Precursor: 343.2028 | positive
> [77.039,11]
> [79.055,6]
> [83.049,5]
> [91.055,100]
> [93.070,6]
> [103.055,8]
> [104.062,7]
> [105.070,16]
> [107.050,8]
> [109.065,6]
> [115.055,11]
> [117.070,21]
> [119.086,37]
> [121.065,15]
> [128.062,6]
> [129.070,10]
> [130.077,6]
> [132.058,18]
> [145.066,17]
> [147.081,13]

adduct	[M+H]+
neutral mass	342.1943
candidate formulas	C19H31ClO3 (-1.9 ppm), C20H26N2O3 (+3.5 ppm), C10H24F2N8O3 (+4.6 ppm), C12H30N4O5S (+5.4 ppm); 39 CHNOPSFCl formulas within 10 ppm
formula	C20H26N2O3
precursor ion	C20H27N2O3+
fragments	147.081 C10H11O+; 145.066 C10H9O+; 132.058 C9H8O+; 121.065 C8H9O+; 119.086 C9H11+; 117.070 C9H9+; 105.070 C8H9+; 91.055 C7H7+
rdbe	9
groups	secondary amine, benzene ring
smiles	n1oc2c(c1CNCc1ccccc1OCC1CCCO1)CCCC2
instrument	Bruker timsTOF Pro 2
collision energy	60 eV
ccs	184.4
